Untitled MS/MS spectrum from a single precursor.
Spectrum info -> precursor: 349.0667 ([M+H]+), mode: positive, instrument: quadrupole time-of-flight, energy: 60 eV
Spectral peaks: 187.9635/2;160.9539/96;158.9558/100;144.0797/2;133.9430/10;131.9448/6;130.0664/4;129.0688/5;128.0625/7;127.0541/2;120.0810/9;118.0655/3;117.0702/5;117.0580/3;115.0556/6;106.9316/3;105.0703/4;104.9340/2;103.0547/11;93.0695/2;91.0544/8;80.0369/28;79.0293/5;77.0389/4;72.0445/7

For [M+H]+ the neutral molecule weighs 349.0667 - 1.0073 = 348.0594.
Allowing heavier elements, C15H17BrN4O fits at +2.4 ppm (RDBE 9).
Explaining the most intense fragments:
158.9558 C4H4BrN2+, loss of C11H14N2O
128.0625 C10H8+, loss of C5H10BrN4O
120.0810 C8H10N+, loss of C7H8BrN3O
103.0547 C8H7+, loss of C7H11BrN4O
91.0544 C7H7+, loss of C8H11BrN4O; benzyl/tropylium
80.0369 C4H4N2+, loss of C11H14BrN2O
72.0445 C3H6NO+, loss of C12H12BrN3
Substructure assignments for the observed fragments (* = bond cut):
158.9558 *Cn1cc(Br)cn1
120.0810 *NCC(*)c1ccccc1
103.0547 *CC(*)c1ccccc1
91.0544 *C(*)c1ccccc1
So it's O=C(Cn1cc(Br)cn1)N1CCNCC1c1ccccc1, which fits C15H17BrN4O.
